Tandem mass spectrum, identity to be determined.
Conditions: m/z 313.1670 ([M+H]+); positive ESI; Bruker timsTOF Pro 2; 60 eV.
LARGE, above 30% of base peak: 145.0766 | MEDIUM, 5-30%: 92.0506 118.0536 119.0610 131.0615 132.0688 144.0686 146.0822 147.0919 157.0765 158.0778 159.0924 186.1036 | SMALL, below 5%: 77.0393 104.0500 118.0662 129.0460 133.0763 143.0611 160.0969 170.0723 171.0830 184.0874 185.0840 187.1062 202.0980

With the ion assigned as [M+H]+, the free molecule has mass 313.1670 - 1.0073 = 312.1597.
Formula: C17H20N4O2, +3.5 ppm, RDBE 10 (one of 31 candidates at 10 ppm).
The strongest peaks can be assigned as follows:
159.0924 C10H11N2+, loss of C7H10N2O2
157.0765 C10H9N2+, loss of C7H12N2O2
145.0766 C9H9N2+, loss of C8H12N2O2
144.0686 C9H8N2+, loss of C8H13N2O2
132.0688 C8H8N2+, loss of C9H13N2O2
131.0615 C8H7N2+, loss of C9H14N2O2
119.0610 C7H7N2+, loss of C10H14N2O2
Pieces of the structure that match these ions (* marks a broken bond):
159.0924 *Cn1c(CC)nc2ccccc21
157.0765 *Cn1c(CC)nc2ccccc21
145.0766 *n1c(CC)nc2ccccc21
144.0686 *n1c(CC)nc2ccccc21
Output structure CCc1nc2ccccc2n1Cc1noc(C2CCOCC2)n1, formula C17H20N4O2.
